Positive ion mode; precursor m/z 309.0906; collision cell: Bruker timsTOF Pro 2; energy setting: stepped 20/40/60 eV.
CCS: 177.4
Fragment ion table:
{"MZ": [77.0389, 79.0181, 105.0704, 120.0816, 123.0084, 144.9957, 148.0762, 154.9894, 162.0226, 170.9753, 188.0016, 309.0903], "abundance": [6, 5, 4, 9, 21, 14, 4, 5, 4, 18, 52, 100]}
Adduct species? [M+H]+. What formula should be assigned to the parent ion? C14H17N2O4S+. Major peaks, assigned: 188.0016 C6H6NO4S+; 170.9753 C6H3O4S+; 144.9957 C5H5O3S+. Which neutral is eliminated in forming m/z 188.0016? C8H11N. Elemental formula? C14H16N2O4S. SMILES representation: CCc1ccc(NC(=O)c2cc(S(N)(=O)=O)c(C)o2)cc1. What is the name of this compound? N-(4-ethylphenyl)-5-methyl-4-sulfamoylfuran-2-carboxamide.
